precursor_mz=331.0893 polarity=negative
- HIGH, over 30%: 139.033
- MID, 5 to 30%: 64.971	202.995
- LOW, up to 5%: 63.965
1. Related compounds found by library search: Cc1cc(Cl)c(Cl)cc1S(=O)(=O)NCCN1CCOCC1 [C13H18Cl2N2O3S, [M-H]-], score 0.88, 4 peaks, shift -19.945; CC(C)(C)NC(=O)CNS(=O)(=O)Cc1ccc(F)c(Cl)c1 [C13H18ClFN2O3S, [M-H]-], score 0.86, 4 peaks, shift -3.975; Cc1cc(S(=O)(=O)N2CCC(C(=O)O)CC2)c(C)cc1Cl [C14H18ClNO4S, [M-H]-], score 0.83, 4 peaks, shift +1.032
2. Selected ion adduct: [M-H]-
3. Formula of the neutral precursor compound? C14H21ClN2O3S
4. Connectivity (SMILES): Cc1cc(S(=O)(=O)NCCN2CCOCC2)c(C)cc1Cl
5. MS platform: Bruker timsTOF Pro 2
6. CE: 60 eV
7. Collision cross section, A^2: 178.1
